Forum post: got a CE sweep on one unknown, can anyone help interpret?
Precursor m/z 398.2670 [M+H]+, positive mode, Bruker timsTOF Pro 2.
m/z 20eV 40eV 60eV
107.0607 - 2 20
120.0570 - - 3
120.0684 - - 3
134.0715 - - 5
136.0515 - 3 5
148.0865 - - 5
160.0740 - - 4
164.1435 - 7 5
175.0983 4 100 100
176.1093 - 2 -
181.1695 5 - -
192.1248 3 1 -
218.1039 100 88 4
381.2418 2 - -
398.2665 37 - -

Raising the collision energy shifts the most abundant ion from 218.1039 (C10H12N5O+) to 175.0983 (C9H11N4+).
Q: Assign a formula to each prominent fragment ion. 218.1039 C10H12N5O+, 175.0983 C9H11N4+. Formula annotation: C21H31N7O. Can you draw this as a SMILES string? Cn1ccnc1C(NC(=O)NCC1(N)C2CC3CC(C2)CC1C3)c1nccn1C.
